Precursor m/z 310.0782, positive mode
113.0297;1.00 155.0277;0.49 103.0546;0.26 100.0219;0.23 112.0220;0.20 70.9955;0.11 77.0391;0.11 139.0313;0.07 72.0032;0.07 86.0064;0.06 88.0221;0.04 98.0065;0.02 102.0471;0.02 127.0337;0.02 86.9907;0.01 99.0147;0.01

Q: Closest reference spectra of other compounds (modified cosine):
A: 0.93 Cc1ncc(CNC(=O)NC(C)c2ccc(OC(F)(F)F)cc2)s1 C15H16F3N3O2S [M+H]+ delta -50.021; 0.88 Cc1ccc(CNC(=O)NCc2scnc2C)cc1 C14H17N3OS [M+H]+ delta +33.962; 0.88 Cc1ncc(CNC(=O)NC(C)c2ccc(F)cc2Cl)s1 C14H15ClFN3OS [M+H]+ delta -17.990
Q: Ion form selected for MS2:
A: [M+H]+
Q: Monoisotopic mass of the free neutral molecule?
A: 309.0703
Q: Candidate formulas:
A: C10H19Cl2F2NO3 (-0.3 ppm), C14H16ClN3OS (+2.1 ppm), C8H16Cl2F3N5 (-8.3 ppm); 62 CHNOPSFCl formulas within 10 ppm
Q: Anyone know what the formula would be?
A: C14H16ClN3OS
Q: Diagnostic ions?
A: 77.0391 = phenyl
Q: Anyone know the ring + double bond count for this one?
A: 8
Q: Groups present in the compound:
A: urea, benzene ring, thiazole, aryl chloride
Q: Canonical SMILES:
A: Cc1ncc(CNC(=O)NC(C)c2ccc(Cl)cc2)s1
Q: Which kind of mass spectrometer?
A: Bruker timsTOF Pro 2
Q: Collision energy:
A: 60 eV
Q: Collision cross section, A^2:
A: 169.3
